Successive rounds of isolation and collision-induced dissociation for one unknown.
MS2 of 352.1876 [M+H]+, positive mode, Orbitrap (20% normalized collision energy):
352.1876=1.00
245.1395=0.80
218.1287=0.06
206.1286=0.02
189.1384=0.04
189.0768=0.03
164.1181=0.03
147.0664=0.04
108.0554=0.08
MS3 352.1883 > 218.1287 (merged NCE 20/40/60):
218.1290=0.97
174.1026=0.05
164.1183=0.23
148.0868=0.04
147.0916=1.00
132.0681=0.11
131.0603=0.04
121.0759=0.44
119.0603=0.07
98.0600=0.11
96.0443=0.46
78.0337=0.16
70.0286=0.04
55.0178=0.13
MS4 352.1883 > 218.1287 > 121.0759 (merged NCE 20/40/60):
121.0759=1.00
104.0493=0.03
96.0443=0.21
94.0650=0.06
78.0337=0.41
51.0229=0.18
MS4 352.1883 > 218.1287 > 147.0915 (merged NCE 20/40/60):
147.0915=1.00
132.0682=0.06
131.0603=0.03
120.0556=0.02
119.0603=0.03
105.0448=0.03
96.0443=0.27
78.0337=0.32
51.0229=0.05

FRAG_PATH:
C18H22N7O+ -(C6H6N4)-> C12H16N3O+ -(C5H7NO)-> C7H9N2+
C18H22N7O+ -(C6H6N4)-> C12H16N3O+ -(C3H5NO)-> C9H11N2+
formula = C18H21N7O
smiles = n1cc(NCCC(=O)N2CCN(c3ccccn3)CC2)n2ccncc12
name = 3-({IMIDAZO[1,2-A]PYRAZIN-3-YL}AMINO)-1-[4-(PYRIDIN-2-YL)PIPERAZIN-1-YL]PROPAN-1-ONE
